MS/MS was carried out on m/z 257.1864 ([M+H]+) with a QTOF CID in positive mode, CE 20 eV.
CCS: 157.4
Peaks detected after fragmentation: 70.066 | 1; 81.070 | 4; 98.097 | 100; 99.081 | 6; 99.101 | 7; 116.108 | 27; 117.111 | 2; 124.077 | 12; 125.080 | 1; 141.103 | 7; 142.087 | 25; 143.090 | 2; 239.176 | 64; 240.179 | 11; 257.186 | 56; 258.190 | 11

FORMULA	C13H24N2O3
SMILES	CC1(O)CCCN(C(=O)NC2CCCOCC2)C1
NAME	3-hydroxy-3-methyl-N-(oxepan-4-yl)piperidine-1-carboxamide
